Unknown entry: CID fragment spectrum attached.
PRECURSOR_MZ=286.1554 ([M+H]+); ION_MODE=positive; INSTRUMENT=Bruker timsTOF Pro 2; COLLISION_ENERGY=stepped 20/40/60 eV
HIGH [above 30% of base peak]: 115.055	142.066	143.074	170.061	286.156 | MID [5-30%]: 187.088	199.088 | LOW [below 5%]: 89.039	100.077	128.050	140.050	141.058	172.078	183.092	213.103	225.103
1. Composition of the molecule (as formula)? C16H19N3O2
2. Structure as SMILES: Cc1ccc2cc(C(=O)NCC3CNCCO3)ccc2n1
